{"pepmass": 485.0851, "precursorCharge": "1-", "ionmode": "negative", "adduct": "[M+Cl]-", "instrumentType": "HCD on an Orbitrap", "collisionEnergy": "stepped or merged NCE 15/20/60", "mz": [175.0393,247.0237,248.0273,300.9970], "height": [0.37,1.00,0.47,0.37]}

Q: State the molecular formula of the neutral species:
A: C21H22O11
Q: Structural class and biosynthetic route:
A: Shikimates and Phenylpropanoids / Flavonoids
Q: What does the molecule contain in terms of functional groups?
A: ketone; phenol; alcohol; benzene ring
Q: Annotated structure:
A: C1C(=O)c2c(cc(O)c(C3OC(CO)C(O)C(O)C3O)c2O)OC1c1ccc(O)c(O)c1
Q: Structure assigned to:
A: 2-(3,4-dihydroxyphenyl)-5,7-dihydroxy-6-[3,4,5-trihydroxy-6-(hydroxymethyl)oxan-2-yl]-2,3-dihydrochromen-4-one
